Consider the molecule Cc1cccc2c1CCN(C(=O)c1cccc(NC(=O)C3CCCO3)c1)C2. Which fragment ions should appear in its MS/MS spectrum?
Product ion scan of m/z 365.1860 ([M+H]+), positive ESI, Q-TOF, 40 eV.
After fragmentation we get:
{"peak_list": [[120.045, 38, "C7H6NO+"], [131.086, 9, "C10H11+"], [174.092, 6, "C11H12NO+"], [190.087, 21, "C11H12NO2+"], [218.082, 100, "C12H12NO3+"], [267.150, 41, "C17H19N2O+"]]}
CCS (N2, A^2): 195.0
